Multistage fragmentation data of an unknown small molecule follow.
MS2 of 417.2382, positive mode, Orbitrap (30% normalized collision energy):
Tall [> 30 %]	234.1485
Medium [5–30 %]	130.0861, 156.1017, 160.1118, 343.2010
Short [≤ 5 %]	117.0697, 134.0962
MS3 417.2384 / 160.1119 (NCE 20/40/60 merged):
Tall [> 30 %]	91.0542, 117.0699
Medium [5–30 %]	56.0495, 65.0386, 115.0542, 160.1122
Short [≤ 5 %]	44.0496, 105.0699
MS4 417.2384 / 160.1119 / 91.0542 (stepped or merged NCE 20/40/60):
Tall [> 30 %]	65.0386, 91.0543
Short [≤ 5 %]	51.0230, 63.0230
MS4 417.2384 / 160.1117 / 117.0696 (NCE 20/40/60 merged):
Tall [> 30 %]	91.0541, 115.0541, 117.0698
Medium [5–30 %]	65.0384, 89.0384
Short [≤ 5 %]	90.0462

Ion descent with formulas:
C23H33N2O5+, minus C12H19NO5 gives C11H14N+, minus C4H7N gives C7H7+
C23H33N2O5+, minus C12H19NO5 gives C11H14N+, minus C2H5N gives C9H9+
1. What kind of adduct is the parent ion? [M+H]+
2. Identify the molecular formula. C23H32N2O5
3. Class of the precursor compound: Amino acids, peptides, and analogues
4. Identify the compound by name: Ramipril (Altace)
5. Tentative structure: CCOC(=O)C(CCc1ccccc1)NC(C)C(=O)N1C(C(=O)O)CC2CCCC21
